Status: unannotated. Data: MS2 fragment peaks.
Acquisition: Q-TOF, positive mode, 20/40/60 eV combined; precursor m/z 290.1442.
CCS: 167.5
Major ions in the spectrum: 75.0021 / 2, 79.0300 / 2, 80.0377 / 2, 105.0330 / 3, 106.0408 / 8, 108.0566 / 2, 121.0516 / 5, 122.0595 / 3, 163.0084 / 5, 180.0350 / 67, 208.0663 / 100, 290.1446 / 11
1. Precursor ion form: [M+H]+
2. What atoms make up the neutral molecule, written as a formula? C14H19N5S
3. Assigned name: 2-{4-ethyl-5-[(3-methylcyclopentyl)sulfanyl]-4H-1,2,4-triazol-3-yl}pyrazine
4. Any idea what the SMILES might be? CCn1c(SC2CCC(C)C2)nnc1-c1cnccn1
